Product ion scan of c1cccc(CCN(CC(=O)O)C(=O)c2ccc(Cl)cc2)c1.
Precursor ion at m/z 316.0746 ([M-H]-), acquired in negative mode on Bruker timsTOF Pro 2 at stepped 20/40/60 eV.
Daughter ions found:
Major (>30%): 168.023 316.075 111.001 180.023
Moderate (5-30%): 91.056 236.108 212.012 272.085 229.043
Minor (<5%): 178.007 254.074 153.012
CCS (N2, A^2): 178.7
